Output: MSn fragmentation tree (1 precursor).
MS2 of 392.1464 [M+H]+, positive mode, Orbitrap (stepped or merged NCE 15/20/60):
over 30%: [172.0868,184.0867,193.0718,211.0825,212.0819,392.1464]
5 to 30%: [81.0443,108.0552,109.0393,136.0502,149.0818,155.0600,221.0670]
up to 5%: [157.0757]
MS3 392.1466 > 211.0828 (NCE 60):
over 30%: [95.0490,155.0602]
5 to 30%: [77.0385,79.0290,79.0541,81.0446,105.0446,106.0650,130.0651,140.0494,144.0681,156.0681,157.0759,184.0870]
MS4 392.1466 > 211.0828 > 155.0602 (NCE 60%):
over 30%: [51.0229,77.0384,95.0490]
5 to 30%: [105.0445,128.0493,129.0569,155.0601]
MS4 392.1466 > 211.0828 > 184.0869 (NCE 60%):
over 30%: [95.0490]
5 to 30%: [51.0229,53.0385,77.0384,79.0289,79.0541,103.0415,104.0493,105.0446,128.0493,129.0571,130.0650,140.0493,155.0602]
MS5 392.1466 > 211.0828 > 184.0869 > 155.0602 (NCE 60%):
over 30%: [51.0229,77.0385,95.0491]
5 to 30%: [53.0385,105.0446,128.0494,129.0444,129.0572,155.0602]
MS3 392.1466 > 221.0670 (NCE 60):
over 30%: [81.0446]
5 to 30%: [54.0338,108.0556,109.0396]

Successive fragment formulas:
C19H18N7O3+ -(C10H9N3)-> C9H9N4O3+
- State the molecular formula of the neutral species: C19H17N7O3
- SMILES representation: n1cn(CC(=O)Nc2ccc(-c3ccccc3)nn2)c2c(=O)n(C)c(=O)n(C)c12
